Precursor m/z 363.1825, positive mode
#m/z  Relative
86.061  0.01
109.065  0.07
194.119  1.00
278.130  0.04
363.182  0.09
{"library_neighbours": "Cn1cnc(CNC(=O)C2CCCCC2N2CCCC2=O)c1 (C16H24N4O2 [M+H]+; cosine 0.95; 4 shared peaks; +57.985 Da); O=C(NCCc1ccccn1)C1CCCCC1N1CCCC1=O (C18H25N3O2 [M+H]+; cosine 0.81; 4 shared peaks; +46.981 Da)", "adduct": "[M+H]+", "formula": "C21H22N4O2", "fragments": "278.130 C17H16N3O+, 194.119 C11H16NO2+, 109.065 C7H9O+", "rdbe": "13", "groups": "amide; lactam; nitrile; benzene ring; pyridine", "smiles": "N#Cc1cc(NC(=O)C2CCCCC2N2CCCC2=O)nc2ccccc12", "instrument": "Bruker timsTOF Pro 2", "collision_energy": "20 eV", "ccs": "188.9"}
